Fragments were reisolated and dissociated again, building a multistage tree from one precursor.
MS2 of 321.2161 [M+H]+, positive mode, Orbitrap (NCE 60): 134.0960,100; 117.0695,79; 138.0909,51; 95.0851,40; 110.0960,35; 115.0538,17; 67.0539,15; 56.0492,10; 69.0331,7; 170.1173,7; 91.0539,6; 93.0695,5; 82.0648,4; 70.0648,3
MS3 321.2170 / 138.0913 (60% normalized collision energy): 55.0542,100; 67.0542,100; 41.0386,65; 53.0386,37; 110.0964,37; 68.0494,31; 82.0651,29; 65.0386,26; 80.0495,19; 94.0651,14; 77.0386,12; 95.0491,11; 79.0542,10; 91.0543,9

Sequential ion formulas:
C18H29N2O3+, minus C10H17NO2 gives C8H12NO+
1. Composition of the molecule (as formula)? C18H28N2O3
2. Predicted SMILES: COC(C1CCCN1)C(C)C(=O)NC(C)C(O)c1ccccc1
3. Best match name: Dap-NE
